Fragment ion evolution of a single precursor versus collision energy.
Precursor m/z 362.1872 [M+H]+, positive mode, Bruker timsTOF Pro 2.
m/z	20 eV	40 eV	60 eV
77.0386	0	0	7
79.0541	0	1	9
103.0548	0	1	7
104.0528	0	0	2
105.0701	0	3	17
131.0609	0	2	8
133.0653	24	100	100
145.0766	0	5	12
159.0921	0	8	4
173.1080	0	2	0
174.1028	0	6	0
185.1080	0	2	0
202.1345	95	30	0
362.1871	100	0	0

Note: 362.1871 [C22H24N3O2+] is the top peak at low CE, replaced by 133.0653 [C9H9O+] once the energy is high.
{"formula": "C22H23N3O2", "smiles": "N#Cc1ccccc1N1CCCN(C(=O)Cc2ccc3c(c2)CCO3)CC1"}
